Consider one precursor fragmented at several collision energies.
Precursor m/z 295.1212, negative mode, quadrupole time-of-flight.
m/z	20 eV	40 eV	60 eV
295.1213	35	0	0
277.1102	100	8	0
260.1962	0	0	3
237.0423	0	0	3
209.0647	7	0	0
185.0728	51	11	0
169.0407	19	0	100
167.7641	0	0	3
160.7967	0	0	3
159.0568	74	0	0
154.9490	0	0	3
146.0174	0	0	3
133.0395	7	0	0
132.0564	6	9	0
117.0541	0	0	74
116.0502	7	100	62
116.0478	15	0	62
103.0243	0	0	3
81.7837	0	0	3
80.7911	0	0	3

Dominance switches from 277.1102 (C16H13N4O-) to 169.0407 (C10H5N2O-) across the collision energy range.
1. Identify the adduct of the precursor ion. [M-H]-
2. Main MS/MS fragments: 277.1102 C16H13N4O-, 185.0728 C11H9N2O-, 169.0407 C10H5N2O-, 159.0568 C9H7N2O-, 116.0502 C8H6N-
3. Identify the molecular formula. C16H16N4O2
4. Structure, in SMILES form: Cc1cc(C#N)ccc1C(=O)NC1CC(O)C1n1cccn1
5. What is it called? 4-cyano-N-[(1S,2R,3R)-3-hydroxy-2-(1H-pyrazol-1-yl)cyclobutyl]-2-methylbenzamide
